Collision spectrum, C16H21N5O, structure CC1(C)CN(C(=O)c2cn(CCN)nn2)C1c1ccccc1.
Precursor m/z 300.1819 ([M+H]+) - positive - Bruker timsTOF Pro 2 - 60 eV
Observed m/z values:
strong (>30%): 77.040 [C6H5+] 83.061 91.055 [C7H7+] 96.020 [C3H2N3O+] 105.071 115.055 [C9H7+]
medium (5-30%): 94.028 103.054 [C8H7+] 114.033 [C8H4N+] 117.071 [C9H9+] 128.061 [C10H8+] 130.078 [C10H10+]
CCS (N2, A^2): 173.1
